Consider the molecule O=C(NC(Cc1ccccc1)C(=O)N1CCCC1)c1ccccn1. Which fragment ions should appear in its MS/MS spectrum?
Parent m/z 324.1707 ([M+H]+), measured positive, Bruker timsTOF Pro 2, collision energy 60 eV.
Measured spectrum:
72.0812 = 14
77.0388 = 4
78.0340 = 100
103.0546 = 18
106.0291 = 6
180.0807 = 4
207.0917 = 8
